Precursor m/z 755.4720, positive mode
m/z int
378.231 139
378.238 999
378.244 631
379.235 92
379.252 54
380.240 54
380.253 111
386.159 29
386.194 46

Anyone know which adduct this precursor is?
[2M+H]+
exact_mass_neutral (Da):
377.2315
Molecular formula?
C20H31N3O4
Which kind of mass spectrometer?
Bruker timsTOF Pro 2
Which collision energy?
20 eV
CCS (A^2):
268.4
